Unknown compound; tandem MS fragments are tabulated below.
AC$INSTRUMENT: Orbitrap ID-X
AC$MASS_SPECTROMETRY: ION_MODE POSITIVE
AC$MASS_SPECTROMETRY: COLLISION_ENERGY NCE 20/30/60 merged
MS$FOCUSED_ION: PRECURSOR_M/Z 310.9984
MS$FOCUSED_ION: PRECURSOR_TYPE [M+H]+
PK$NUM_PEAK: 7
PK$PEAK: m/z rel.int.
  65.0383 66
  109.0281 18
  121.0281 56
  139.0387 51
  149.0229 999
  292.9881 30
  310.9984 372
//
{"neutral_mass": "309.9912", "precursor_ion": "C13H9Cl2N2O3+", "formula": "C13H8Cl2N2O3", "smiles": "O=C(Nc1ncc(Cl)cc1Cl)c1ccc2c(c1)OCO2"}
